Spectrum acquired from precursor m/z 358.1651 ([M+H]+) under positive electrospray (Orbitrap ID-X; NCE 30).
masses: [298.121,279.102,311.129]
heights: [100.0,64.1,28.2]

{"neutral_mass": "357.1576", "candidate_formulas": "C20H23NO5 (+0.6 ppm), C21H27NS2 (-1.9 ppm), C13H20F5N5O (-2.7 ppm), C15H24ClN5O3 (+3.0 ppm), C21H19N5O (-3.2 ppm); 27 CHNOPSFCl formulas within 5 ppm", "formula": "C20H23NO5", "fragments": "311.129 C19H19O4+, 298.121 C18H18O4+, 279.102 C18H15O3+", "smiles": "COc1cc2c(cc1O)CC1c3c(cc(OC)c(OC)c3-2)CC[N+]1(C)[O-]", "name": "Rogersine beta-N-oxide"}
